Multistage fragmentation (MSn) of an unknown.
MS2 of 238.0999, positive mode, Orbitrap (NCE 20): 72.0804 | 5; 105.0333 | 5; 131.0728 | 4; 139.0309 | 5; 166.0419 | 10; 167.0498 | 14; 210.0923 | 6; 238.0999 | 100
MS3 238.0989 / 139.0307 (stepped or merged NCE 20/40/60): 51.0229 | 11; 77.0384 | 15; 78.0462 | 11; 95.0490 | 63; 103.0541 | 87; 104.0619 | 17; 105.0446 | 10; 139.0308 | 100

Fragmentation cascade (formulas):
C13H17ClNO+, minus C5H9NO gives C8H8Cl+
adduct: [M+H-H2O]+
formula: C13H18ClNO2
smiles: CC1NC(C)(C)COC1(O)c1cccc(Cl)c1
name: Radafaxine
